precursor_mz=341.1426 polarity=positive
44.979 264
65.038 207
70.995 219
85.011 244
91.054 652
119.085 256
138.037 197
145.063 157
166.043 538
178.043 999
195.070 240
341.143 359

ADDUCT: [M+H]+
NEUTRAL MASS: 340.1358
FORMULA: C18H20N4OS
DIAGNOSTIC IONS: 91.054 = benzyl/tropylium
RDBE: 11
GROUPS: amide, benzene ring, pyrazole, thiazole
SMILES: CCC(C(=O)NCCc1csc(-n2cccn2)n1)c1ccccc1
INSTRUMENT: Orbitrap ID-X, MSn scans merged into one pseudo-MS2
COLLISION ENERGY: merged NCE 20/30/40/45/60
